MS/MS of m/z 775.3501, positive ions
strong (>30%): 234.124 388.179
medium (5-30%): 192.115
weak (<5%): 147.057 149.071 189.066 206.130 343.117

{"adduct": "[2M+H]+", "neutral_mass": "387.1707", "formula": "C19H22FN5O3", "smiles": "CCN1C(=O)CCC(C(=O)Nc2ccc(F)c(C(N)=O)c2)C1c1cnn(C)c1", "instrument": "Bruker timsTOF Pro 2", "collision_energy": "20/40/60 eV combined", "ccs": "270.1"}
